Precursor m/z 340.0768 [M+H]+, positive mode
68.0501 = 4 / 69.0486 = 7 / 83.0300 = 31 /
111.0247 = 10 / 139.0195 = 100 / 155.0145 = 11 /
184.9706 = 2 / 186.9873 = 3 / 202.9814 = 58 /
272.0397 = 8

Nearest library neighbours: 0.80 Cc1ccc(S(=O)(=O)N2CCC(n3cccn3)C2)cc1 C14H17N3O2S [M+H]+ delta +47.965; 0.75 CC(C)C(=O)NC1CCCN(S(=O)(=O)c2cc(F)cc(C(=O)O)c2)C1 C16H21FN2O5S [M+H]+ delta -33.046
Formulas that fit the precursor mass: C14H14FN3O4S (+1.8 ppm), C13H16ClF2NO5 (+3.0 ppm), C12H19FNO5PS (-3.1 ppm); 92 CHNOPSFCl formulas within 10 ppm
Molecular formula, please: C14H14FN3O4S
Q: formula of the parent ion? C14H15FN3O4S+
Give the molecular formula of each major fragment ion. 272.0397 C11H11FNO4S+; 202.9814 C7H4FO4S+; 139.0195 C7H4FO2+; 111.0247 C6H4FO+; 68.0501 C4H6N+
Anyone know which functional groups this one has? carboxylic acid, sulfonamide, benzene ring, pyrrolidine, pyrazole, aryl fluoride
SMILES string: O=C(O)c1ccc(F)c(S(=O)(=O)N2CCC(n3cccn3)C2)c1
MS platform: Bruker timsTOF Pro 2
Energy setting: 40 eV
Collision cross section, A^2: 173.1
